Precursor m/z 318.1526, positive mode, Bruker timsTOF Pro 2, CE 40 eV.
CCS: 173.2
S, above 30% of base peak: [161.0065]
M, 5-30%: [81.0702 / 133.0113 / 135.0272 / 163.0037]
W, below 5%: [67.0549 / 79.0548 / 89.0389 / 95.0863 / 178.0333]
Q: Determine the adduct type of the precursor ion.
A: [M+H]+
Q: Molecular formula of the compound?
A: C18H23NO2S
Q: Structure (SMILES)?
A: OCCC(C)C1(CNC(=O)c2csc3ccccc23)CCC1
Q: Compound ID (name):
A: N-{[1-(4-hydroxybutan-2-yl)cyclobutyl]methyl}-1-benzothiophene-3-carboxamide
